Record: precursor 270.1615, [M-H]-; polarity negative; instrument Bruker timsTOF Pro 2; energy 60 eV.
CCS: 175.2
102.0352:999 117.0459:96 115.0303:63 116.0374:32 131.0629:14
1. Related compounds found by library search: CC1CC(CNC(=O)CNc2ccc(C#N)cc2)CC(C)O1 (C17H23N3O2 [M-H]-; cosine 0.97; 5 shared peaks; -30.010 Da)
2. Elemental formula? C16H21N3O
3. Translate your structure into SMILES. c1(NCC(=O)NC2CCCC(C)C2)ccc(C#N)cc1
